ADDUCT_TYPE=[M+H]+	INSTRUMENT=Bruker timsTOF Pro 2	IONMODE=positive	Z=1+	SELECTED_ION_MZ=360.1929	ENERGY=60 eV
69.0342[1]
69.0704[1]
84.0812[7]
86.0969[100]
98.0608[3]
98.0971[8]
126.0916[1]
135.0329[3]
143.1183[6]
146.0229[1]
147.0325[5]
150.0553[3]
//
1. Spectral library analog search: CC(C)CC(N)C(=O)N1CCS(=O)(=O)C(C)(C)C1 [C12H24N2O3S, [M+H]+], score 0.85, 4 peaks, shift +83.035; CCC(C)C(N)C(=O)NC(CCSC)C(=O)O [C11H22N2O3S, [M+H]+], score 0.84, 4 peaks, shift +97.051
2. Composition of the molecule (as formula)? C19H25N3O4
3. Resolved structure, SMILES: COc1cc(C#N)ccc1OCCCC(=O)NCC(=O)N1CCCCC1
